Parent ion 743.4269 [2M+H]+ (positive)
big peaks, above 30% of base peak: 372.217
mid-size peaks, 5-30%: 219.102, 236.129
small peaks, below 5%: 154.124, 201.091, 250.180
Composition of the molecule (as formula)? C22H29NO4. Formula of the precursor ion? C44H59N2O8+. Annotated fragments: 372.217 C22H30NO4+; 250.180 C15H24NO2+; 236.129 C13H18NO3+; 219.102 C13H15O3+; 154.124 C9H16NO+. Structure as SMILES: C1CC(CNC(=O)CC2CC3CCC2C3)(c2ccc3c(c2)OCO3)CCO1. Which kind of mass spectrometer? Bruker timsTOF Pro 2. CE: 40 eV. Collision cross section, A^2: 282.0.
